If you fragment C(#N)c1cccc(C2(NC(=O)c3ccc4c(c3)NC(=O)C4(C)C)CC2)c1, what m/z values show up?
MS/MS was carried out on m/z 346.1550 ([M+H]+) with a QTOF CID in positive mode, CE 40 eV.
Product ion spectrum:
188.0712[100]
160.0764[78]
132.0820[11]
173.0478[9]
145.0529[9]
117.0580[8]
178.0863[3]
Collision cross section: 195.8
